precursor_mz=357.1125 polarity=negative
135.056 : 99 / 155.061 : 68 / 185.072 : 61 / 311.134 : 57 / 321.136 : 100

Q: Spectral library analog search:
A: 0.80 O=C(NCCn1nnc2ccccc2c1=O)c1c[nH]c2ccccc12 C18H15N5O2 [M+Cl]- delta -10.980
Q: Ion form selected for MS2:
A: [M+Cl]-
Q: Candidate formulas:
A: C18H18N4O2 (+0.4 ppm), C12H23ClF4N2O (-1.3 ppm), C13H21F3N4S (-2.5 ppm), C15H19FN4O3 (-3.2 ppm), C13H18F4N4O (+4.4 ppm); 20 CHNOPSFCl formulas within 5 ppm
Q: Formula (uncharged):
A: C18H18N4O2
Q: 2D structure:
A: O=C(NCCn1cnc(C2CC2)cc1=O)c1ccc2cc[nH]c2c1
Q: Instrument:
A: Orbitrap ID-X
Q: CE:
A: merged NCE 15/20/60
